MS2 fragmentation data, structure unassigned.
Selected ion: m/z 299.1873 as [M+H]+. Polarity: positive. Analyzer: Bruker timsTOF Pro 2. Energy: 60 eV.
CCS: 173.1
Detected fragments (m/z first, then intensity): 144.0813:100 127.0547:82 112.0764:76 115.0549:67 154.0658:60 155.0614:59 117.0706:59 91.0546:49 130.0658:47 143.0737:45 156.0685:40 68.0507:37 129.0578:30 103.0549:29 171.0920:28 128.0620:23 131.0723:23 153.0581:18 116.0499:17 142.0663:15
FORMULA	C17H22N4O
SMILES	Cc1cccc(-c2[nH]ncc2CN2CCC(CC(N)=O)C2)c1
NAME	2-(1-{[5-(3-methylphenyl)-1H-pyrazol-4-yl]methyl}pyrrolidin-3-yl)acetamide
